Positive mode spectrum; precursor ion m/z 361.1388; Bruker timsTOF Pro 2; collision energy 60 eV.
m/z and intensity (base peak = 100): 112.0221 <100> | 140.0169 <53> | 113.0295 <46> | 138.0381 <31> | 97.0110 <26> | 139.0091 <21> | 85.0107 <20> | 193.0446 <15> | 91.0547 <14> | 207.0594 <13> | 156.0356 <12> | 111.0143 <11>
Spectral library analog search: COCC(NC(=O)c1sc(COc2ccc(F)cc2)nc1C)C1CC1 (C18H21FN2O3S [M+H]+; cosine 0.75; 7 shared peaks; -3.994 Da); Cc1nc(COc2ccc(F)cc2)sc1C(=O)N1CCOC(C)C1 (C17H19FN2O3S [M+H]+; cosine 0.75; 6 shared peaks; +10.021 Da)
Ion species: [M+H]+
Monoisotopic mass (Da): 360.1308
Candidate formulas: C19H21FN2O2S (+2.1 ppm), C11H17F5N6O2 (-5.0 ppm), C9H16F4N8O3 (+9.4 ppm); 96 CHNOPSFCl formulas within 10 ppm
What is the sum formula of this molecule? C19H21FN2O2S
Can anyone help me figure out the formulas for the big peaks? 156.0356 C6H8N2OS+; 140.0169 C6H6NOS+; 139.0091 C6H5NOS+; 113.0295 C5H7NS+; 112.0221 C5H6NS+; 111.0143 C5H5NS+; 97.0110 C5H5S+; 91.0547 C7H7+
Compute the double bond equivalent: 10
Substructures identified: amide, benzene ring, thiazole, aryl fluoride
Structure, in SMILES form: O=C(NCC1(C2CC2)CC1)c1sc(COc2ccc(F)cc2)nc1C
